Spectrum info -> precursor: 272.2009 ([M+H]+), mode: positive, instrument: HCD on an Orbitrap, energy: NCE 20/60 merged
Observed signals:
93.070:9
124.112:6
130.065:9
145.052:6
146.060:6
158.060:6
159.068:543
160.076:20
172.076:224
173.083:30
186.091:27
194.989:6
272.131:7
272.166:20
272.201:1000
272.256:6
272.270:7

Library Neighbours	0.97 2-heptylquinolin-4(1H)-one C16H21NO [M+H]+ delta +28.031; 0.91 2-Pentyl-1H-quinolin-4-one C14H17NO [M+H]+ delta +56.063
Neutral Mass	271.1936
Formula	C18H25NO
Precursor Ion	C18H26NO+
Fragments	173.083 C11H11NO+; 172.076 C11H10NO+; 159.068 C10H9NO+
Class	Organoheterocyclic compounds > Quinolines and derivatives
Smiles	CCCCCCCCCc1cc(=O)c2ccccc2[nH]1
Name	2-Nonylquinolin-4(1h)-One
Reported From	Ruta graveolens, Pseudomonas aeruginosa
